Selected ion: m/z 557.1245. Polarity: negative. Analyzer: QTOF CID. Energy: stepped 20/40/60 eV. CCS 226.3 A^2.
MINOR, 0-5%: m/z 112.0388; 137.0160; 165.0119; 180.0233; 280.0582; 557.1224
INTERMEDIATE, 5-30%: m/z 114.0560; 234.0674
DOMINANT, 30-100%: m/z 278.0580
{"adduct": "[2M-H]-", "formula": "C14H14ClNO3", "groups": "carboxylic acid; amide; benzene ring; pyrrolidine; aryl chloride", "smiles": "O=C(O)C1CCN(C(=O)C2Cc3ccc(Cl)cc32)C1"}
